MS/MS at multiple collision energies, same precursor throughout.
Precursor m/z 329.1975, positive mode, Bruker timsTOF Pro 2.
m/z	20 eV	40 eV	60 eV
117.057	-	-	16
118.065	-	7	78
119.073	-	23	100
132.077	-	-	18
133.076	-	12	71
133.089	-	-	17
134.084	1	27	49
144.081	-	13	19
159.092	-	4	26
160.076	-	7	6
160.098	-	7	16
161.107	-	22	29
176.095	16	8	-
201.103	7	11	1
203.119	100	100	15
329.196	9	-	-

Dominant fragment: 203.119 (C12H15N2O+) at low energy, 119.073 (C8H9N+) at high energy.
1. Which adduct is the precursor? [M+H]+
2. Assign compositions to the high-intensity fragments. 203.119 C12H15N2O+; 201.103 C12H13N2O+; 176.095 C10H12N2O+; 161.107 C10H13N2+; 160.098 C10H12N2+; 159.092 C10H11N2+; 144.081 C10H10N+; 134.084 C8H10N2+
3. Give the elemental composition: C18H24N4O2
4. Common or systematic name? 1-(5-{[1-(3-butyl-1,2,4-oxadiazol-5-yl)ethyl]amino}-2,3-dihydro-1H-indol-1-yl)ethan-1-one
5. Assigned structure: CCCCc1noc(C(C)Nc2ccc3c(c2)CCN3C(C)=O)n1
